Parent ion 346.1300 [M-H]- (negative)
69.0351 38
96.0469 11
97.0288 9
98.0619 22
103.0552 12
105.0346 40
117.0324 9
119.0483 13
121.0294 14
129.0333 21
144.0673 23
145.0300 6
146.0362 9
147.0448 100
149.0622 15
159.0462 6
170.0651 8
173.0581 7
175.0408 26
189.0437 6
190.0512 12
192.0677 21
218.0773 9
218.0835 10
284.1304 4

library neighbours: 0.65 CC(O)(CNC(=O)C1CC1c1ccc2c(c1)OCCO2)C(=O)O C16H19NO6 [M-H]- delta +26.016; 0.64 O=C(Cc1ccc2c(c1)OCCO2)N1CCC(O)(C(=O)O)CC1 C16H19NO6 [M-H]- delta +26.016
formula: C18H21NO6
fragments: 175.0408 C10H7O3-, 147.0448 C9H7O2-, 144.0673 C6H10NO3-, 105.0346 C7H5O-, 69.0351 C4H5O-
groups: carboxylic acid; amide; alcohol; benzene ring; piperidine
smiles: OC1(C(=O)O)CCN(C(=O)C2CC2c2ccc3c(c2)OCCO3)CC1
name: 1-[2-(2,3-dihydro-1,4-benzodioxin-6-yl)cyclopropanecarbonyl]-4-hydroxypiperidine-4-carboxylic acid
instrument: Bruker timsTOF Pro 2
collision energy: 60 eV
ccs: 195.5
